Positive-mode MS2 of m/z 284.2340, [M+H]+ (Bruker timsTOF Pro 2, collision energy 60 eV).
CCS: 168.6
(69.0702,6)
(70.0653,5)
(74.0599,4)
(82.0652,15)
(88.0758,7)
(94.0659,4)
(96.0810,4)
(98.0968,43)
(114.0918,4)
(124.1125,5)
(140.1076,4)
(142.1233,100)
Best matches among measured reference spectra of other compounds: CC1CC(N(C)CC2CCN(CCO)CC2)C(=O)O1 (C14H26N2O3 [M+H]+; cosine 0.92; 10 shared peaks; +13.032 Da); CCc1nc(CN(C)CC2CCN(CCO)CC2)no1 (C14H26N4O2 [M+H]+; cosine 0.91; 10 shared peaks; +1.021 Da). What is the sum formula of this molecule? C15H29N3O2. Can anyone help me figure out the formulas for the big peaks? 142.1233 C8H16NO+; 140.1076 C8H14NO+; 124.1125 C8H14N+; 98.0968 C6H12N+; 88.0758 C4H10NO+; 82.0652 C5H8N+; 70.0653 C4H8N+; 69.0702 C5H9+. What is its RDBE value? 3. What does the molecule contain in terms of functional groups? amide, alcohol, tertiary amine, piperidine. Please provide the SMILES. CN(CC(=O)NCC1CC1)CC1CCN(CCO)CC1.
